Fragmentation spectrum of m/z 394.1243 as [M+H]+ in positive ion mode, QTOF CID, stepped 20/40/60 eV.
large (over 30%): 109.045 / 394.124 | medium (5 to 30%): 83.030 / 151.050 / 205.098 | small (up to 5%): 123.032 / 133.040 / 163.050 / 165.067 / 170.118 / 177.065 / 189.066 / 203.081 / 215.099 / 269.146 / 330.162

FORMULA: C18H20FN3O4S
SMILES: O=C(O)c1ccc(N2CCC(NS(=O)(=O)Cc3ccc(F)cc3)CC2)nc1
